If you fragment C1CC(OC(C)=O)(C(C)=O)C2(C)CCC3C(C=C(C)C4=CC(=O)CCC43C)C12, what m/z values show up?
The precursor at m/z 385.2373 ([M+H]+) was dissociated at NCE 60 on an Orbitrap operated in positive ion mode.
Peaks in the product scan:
'43.018' '0.28' | '169.101' '0.17' | '183.117' '0.29' | '209.132' '1.00' | '211.148' '0.24' | '223.148' '0.22' | '224.156' '0.38' | '267.174' '0.34'
